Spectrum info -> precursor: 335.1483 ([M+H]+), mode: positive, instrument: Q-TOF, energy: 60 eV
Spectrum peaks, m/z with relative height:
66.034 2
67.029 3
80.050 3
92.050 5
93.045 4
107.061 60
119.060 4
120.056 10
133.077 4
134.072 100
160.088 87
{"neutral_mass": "334.1405", "formula": "C17H17F3N4", "groups": "aniline nitrogen, benzene ring, imidazole, pyrimidine, trifluoromethyl", "smiles": "Cc1cc(C)n2cc(CNc3cccc(CC(F)(F)F)c3)nc2n1"}
